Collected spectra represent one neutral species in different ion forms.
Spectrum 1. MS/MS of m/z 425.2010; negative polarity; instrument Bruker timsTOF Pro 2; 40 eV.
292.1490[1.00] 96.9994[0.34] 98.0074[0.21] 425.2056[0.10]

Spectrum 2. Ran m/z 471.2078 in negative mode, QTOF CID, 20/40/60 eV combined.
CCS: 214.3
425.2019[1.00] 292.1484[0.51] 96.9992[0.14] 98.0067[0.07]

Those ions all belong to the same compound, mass 426.2083 from 425.2010 as [M-H]-, 426.2096 from 471.2078 as [M+HCOO]-.
Elemental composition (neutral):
C23H30N4O2S
Main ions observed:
from the [M-H]- precursor, 292.1490 C15H22N3OS-, 98.0074 C4H4NS-, 96.9994 C4H3NS-
Structure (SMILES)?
c1cccc(C(=O)NCc2nc(CN3CCN(C(=O)C4CCCCC4)CC3)cs2)c1
